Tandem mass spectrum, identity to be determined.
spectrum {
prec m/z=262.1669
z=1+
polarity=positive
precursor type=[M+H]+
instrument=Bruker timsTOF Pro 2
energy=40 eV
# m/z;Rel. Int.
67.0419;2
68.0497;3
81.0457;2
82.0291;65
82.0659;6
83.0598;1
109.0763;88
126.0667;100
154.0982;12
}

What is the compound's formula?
C13H19N5O
Structure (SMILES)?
c1(N(C)C(C)c2cnn(C)c2)cc(OCC)ncn1
